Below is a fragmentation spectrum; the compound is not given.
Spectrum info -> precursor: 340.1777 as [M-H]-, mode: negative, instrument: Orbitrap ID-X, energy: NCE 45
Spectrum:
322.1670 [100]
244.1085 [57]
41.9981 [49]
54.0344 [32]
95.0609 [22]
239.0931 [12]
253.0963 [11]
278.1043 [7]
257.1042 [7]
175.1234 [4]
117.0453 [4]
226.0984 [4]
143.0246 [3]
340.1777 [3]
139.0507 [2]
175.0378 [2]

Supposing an [M-H]- ion, M works out to 340.1777 + 1.0073 = 341.1850 Da.
5 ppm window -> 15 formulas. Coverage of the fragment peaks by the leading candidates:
C18H23N5O2 -0.6 ppm, 98%
C9H25FN9O2P -0.9 ppm, 94%
C10H27N7O4S +1.3 ppm, 96%
C10H25ClFN9O -1.4 ppm, 91%
The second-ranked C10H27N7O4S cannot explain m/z 175.1234, whereas C18H23N5O2 assigns it as C11H15N2-.
C18H23N5O2 accounts for the largest share of fragment intensity and is selected (-0.6 ppm, RDBE 10).
Assigned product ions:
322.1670 C18H20N5O-, loss of water (H2O)
278.1043 C15H12N5O-, loss of C3H10O
257.1042 C13H13N4O2-, loss of C5H9N
244.1085 C13H14N3O2-, loss of C5H8N2
239.0931 C13H11N4O-, loss of C5H11NO
175.1234 C11H15N2-, loss of C7H7N3O2
95.0609 C5H7N2-, loss of C13H15N3O2
54.0344 C3H4N-, loss of C15H18N4O2
41.9981 CNO-, loss of C17H22N4O; cyanate
Pieces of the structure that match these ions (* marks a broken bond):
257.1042 *c1cc(NC(=O)c2cc(C)nn2C)ccc1C(N)=O
244.1085 *C(=O)Nc1ccc(C(N)=O)c(N2CCCCC2)c1
175.1234 *Nc1ccc(*)c(N2CCCCC2)c1
95.0609 *c1cc(C)nn1C
The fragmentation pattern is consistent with Cc1cc(C(=O)Nc2ccc(C(N)=O)c(N3CCCCC3)c2)n(C)n1, formula C18H23N5O2.
